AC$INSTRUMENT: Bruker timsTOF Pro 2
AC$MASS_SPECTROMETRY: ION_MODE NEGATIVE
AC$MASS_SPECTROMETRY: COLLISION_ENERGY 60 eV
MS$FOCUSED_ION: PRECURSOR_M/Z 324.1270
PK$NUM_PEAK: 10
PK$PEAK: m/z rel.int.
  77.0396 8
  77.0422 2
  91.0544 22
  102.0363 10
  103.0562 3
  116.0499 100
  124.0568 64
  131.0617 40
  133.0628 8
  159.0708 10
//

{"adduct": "[M-H]-", "formula": "C17H16FN5O", "smiles": "Cc1ccc(NC(=O)Cn2nnc(-c3ccccc3C)n2)cc1F"}
